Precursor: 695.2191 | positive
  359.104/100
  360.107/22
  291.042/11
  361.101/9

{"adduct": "[2M+Na]+", "formula": "C16H20N2O4S", "instrument": "Bruker timsTOF Pro 2", "collision_energy": "40 eV", "ccs": "252.6"}
